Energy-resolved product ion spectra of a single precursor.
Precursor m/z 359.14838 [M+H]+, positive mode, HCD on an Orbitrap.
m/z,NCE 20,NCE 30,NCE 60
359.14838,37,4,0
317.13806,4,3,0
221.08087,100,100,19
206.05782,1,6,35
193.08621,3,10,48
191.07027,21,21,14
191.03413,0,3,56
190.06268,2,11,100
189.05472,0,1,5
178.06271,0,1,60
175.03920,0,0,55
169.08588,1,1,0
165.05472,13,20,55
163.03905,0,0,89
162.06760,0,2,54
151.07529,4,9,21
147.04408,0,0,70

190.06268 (C11H10O3+) becomes the base peak at high energy, while 221.08087 (C12H13O4+) holds that role at low energy.
1. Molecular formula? C20H22O6
2. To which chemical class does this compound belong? Linear 1,3-diarylpropanoids / Chalcones and dihydrochalcones
3. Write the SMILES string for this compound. COc1ccc(C(=O)C=Cc2cc(OC)c(OC)c(OC)c2)cc1OC
4. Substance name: MD2-IN-1
